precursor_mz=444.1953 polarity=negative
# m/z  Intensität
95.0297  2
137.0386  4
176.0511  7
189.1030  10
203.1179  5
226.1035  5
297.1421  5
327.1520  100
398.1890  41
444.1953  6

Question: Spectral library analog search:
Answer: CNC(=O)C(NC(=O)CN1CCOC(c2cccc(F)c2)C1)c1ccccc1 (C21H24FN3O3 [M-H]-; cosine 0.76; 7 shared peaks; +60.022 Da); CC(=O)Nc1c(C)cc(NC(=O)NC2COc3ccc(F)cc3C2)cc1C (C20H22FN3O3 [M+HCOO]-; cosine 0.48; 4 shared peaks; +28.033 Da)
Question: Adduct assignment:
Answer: [M+HCOO]-
Question: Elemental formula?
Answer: C22H26FN3O3
Question: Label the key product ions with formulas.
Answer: 398.1890 C22H25FN3O3-; 327.1520 C19H20FN2O2-; 297.1421 C18H18FN2O-; 203.1179 C12H15N2O-; 189.1030 C11H13N2O-
Question: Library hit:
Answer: 3-{N-benzyl-2-[2-(4-fluorophenyl)morpholin-4-yl]acetamido}propanamide
Question: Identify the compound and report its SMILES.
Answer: NC(=O)CCN(Cc1ccccc1)C(=O)CN1CCOC(c2ccc(F)cc2)C1
Question: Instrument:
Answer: Bruker timsTOF Pro 2
Question: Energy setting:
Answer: stepped 20/40/60 eV
Question: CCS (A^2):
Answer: 206.3
